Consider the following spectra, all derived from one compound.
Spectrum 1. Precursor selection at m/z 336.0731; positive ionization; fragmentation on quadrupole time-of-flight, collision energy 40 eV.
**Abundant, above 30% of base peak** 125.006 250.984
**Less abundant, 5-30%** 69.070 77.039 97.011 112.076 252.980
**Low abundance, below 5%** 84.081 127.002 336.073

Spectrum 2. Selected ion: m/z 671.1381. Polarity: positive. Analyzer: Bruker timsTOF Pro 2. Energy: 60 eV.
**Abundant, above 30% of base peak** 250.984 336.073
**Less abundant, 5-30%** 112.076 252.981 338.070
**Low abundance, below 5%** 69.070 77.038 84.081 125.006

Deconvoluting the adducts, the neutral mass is 335.0658 from 336.0731 as [M+H]+; 335.0654 from 671.1381 as [2M+H]+.
1. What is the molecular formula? C16H17NO3S2
2. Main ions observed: from the [2M+H]+ precursor, 336.073 C16H18NO3S2+; 250.984 C11H7O3S2+; 125.006 C6H5OS+; 112.076 C6H10NO+; 69.070 C5H9+
3. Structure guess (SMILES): O=C(c1ccc(S(=O)(=O)c2ccccc2)s1)N1CCCCC1
